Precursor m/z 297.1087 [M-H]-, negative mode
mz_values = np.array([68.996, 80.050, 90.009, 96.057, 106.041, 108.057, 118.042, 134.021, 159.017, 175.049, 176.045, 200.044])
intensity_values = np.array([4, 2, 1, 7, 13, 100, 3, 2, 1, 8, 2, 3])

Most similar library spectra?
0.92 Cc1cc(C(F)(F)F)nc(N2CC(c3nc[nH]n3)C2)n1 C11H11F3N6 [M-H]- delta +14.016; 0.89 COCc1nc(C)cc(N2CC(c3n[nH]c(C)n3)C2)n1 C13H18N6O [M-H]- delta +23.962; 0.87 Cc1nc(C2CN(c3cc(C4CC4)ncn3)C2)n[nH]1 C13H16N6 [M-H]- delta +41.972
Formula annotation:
C12H13F3N6
What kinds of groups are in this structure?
pyrimidine; trifluoromethyl
Elucidated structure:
Cc1cc(C(F)(F)F)nc(N2CC(c3n[nH]c(C)n3)C2)n1
Proper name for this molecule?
4-methyl-2-[3-(5-methyl-1H-1,2,4-triazol-3-yl)azetidin-1-yl]-6-(trifluoromethyl)pyrimidine
Instrument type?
Bruker timsTOF Pro 2
CE:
60 eV
CCS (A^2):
174.1
